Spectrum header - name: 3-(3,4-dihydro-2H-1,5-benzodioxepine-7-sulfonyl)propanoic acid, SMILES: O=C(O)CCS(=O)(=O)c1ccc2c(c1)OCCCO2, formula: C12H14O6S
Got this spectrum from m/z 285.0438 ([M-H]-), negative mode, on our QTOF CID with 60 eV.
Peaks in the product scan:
63.9622 22
77.0401 9
77.0419 7
91.0191 48
91.0557 11
93.0342 7
108.0227 100
119.0491 10
146.0428 6
149.0622 3
149.0645 4
Ion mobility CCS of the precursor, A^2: 155.0
